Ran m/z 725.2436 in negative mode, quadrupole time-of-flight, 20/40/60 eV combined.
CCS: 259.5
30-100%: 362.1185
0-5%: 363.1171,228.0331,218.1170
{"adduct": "[2M-H]-", "formula": "C17H21N3O4S", "fragments": "228.0331 C9H10NO4S-", "name": "N-({5H,6H,7H,8H-imidazo[1,2-a]pyridin-7-yl}methyl)-3,4-dihydro-2H-1,5-benzodioxepine-7-sulfonamide", "smiles": "O=S(=O)(NCC1CCn2ccnc2C1)c1ccc2c(c1)OCCCO2"}
